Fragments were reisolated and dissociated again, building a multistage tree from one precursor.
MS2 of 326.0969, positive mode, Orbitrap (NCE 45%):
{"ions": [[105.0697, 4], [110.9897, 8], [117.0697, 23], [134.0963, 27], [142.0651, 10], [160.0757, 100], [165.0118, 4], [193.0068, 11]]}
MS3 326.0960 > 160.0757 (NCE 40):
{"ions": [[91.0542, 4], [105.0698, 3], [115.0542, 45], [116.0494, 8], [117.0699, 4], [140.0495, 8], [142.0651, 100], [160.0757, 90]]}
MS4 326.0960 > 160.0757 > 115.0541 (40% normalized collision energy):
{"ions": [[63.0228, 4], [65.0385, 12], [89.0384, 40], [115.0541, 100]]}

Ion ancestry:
C17H16N3O2S+ -(C7H6N2OS)-> C10H10NO+ -(CH3NO)-> C9H7+
{"adduct": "[M+H]+", "formula": "C17H15N3O2S", "name": "1-(1,2,3,4-TETRAHYDROISOQUINOLIN-2-YL)-2-[5-(THIOPHEN-3-YL)-1,3,4-OXADIAZOL-2-YL]ETHAN-1-ONE", "smiles": "O=C(Cc1nnc(-c2ccsc2)o1)N1CCc2ccccc2C1"}
